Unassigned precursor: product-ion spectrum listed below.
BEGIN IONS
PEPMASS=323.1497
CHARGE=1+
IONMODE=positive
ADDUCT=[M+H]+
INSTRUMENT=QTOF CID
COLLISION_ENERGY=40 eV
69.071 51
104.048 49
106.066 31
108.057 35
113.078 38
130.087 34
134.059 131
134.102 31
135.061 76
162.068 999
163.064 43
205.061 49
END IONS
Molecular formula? C18H18N4O2
Annotated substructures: amide, benzene ring, pyrazole, pyrimidine
Q: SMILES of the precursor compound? Cc1[nH]c2ccnn2c(=O)c1CC(=O)Nc1ccc2c(c1)CCC2
